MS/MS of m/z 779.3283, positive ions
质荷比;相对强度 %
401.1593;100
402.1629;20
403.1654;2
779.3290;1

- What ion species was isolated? [2M+Na]+
- So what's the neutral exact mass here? 378.1692
- Which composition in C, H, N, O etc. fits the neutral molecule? C21H22N4O3
- Which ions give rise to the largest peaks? 401.1593 C21H22N4NaO3+
- Sum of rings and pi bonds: 13
- Which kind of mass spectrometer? Bruker timsTOF Pro 2
- Energy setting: 20 eV
- CCS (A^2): 281.1
